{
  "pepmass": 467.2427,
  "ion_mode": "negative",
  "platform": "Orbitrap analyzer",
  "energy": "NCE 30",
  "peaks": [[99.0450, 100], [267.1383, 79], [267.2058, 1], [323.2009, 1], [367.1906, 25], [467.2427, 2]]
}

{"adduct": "[M-H]-", "candidate_formulas": "C29H37FO2S (+0.3 ppm), C12H35F2N10O5P (+0.5 ppm), C15H37N10O3PS (-1.9 ppm), C28H36O6 (-2.6 ppm), C23H42ClFO4S (+5.0 ppm); 69 CHNOPSFCl formulas within 5 ppm", "formula": "C28H36O6", "fragments": "367.1906 C23H27O4-; 267.1383 C18H19O2-; 99.0450 C5H7O2-", "class": "Benzenoids > Benzene and substituted derivatives > Diphenylmethanes", "name": "clinofibrate", "smiles": "CCC(C)(Oc1ccc(C2(c3ccc(OC(C)(CC)C(=O)O)cc3)CCCCC2)cc1)C(=O)O"}
